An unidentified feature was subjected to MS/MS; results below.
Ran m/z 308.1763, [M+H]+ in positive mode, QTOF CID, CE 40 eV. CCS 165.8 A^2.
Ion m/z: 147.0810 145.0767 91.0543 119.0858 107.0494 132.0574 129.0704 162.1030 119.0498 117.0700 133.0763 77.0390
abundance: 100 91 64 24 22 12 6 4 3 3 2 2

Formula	C19H21N3O
Smiles	Cn1c(CNC2CCCOc3ccccc32)nc2ccccc21
